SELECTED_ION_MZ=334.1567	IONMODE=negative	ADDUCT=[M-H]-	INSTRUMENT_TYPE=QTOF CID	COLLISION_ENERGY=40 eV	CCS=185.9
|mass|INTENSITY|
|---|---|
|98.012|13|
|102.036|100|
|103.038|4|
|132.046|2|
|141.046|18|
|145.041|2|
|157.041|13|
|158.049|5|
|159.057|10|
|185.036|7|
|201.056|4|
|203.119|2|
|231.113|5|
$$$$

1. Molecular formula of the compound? C20H21N3O2
2. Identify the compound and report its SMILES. Cc1cccc(C(C)(C)NC(=O)CNC(=O)c2ccc(C#N)cc2)c1
